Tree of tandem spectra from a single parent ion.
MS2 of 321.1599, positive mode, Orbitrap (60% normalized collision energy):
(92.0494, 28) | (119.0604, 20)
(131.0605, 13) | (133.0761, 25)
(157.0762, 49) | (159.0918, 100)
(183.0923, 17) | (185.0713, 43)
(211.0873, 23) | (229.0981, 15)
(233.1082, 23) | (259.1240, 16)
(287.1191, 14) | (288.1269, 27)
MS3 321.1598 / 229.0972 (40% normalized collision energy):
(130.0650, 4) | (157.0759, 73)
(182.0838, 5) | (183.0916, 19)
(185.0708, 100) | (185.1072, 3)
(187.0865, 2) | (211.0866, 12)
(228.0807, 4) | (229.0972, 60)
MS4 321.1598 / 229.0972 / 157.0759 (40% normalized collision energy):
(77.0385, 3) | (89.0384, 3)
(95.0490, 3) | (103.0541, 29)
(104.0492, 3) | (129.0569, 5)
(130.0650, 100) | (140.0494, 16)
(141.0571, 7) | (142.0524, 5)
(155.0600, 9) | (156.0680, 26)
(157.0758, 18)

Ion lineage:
C20H21N2O2+, minus C7H8 gives C13H13N2O2+, minus C3H4O2 gives C10H9N2+
{"adduct": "[M+H]+", "formula": "C20H20N2O2", "name": "3-methyl-11-(4-methylphenyl)-4,5,10,11-tetrahydropyrano[4,3-b][1,5]benzodiazepin-1(3H)-one", "smiles": "C12=C(C(=O)OC(C)C1)C(c1ccc(C)cc1)Nc1ccccc1N2"}
